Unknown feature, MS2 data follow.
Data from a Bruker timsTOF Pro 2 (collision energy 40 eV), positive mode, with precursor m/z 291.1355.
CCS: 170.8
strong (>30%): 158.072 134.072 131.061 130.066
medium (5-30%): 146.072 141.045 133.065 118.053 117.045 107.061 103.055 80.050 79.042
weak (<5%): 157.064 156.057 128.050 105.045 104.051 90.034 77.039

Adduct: [M+H]+
Neutral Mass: 290.1280
Formula: C16H14N6
Rdbe: 13
Smiles: n1cccc(-c2n[nH]cc2CNc2ccc3[nH]ncc3c2)c1
Name: N-{[3-(pyridin-3-yl)-1H-pyrazol-4-yl]methyl}-1H-indazol-5-amine
